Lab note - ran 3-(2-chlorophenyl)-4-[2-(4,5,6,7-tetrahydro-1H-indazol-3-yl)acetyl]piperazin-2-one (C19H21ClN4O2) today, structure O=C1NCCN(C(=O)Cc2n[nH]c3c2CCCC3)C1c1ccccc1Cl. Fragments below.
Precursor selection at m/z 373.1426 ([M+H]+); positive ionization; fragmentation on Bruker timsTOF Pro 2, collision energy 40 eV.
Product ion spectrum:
| m/z | rel. int. | Annotation |
| :--- | :--- | :--- |
| 135.092 | 100 | C8H11N2+ |
| 163.087 | 70 | C9H11N2O+ |
| 183.069 | 13 | C9H12ClN2+ |
| 140.027 | 12 | C7H7ClN+ |
| 206.130 | 11 | C11H16N3O+ |
| 205.146 | 7 |  |
| 211.064 | 5 | C10H12ClN2O+ |
| 166.043 | 3 | C9H9ClN+ |
| 107.060 | 3 | C6H7N2+ |
CCS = 188.9
